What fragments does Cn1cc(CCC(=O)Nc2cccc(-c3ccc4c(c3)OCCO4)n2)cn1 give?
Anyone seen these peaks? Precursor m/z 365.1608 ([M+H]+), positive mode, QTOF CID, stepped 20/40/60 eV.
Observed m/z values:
30-100% at m/z 173.071 229.098 365.162.
5-30% at m/z 95.061 145.077 201.066 212.071 347.151.
Collision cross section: 190.3
